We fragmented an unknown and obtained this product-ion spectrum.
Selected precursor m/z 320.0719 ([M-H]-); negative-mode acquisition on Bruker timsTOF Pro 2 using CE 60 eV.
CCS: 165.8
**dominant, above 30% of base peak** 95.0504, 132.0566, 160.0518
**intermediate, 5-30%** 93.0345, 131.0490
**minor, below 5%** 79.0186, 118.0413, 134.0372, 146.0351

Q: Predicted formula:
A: C14H15N3O4S
Q: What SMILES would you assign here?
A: Cc1cc(S(=O)(=O)N2c3ncccc3NC(=O)C2C)c(C)o1
Q: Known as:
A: 4-[(2,5-dimethylfuran-3-yl)sulfonyl]-3-methyl-1H,2H,3H,4H-pyrido[2,3-b]pyrazin-2-one
